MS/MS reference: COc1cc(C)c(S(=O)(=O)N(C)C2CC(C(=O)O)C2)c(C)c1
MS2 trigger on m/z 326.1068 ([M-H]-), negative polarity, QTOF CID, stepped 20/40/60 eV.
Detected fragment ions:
Short, up to 5%: 135.082
Medium, 5 to 30%: 64.969 184.019 326.106
Tall, over 30%: 228.069
CCS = 194.4
